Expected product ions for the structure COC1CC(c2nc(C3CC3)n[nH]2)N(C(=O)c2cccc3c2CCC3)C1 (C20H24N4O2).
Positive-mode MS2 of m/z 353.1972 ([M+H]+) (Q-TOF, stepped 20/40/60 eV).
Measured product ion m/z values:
91.0548 / 85, 115.0549 / 267, 117.0706 / 449, 145.0657 / 999, 160.0883 / 29, 207.1247 / 30, 218.1180 / 46, 321.1721 / 26, 353.1972 / 825
Ion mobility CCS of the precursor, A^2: 187.4
